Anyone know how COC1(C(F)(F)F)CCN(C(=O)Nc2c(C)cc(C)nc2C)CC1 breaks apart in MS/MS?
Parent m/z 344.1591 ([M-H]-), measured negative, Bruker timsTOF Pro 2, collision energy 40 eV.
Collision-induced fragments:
161.072 [100], 130.047 [64], 110.041 [47], 135.092 [13], 146.049 [10], 90.035 [4], 128.031 [3], 344.158 [2], 133.077 [2].
CCS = 179.2
